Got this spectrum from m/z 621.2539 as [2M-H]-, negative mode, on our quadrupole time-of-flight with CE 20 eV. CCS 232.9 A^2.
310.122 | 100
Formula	C14H21N3O3S
Fragments	310.122 C14H20N3O3S-
Rdbe	6
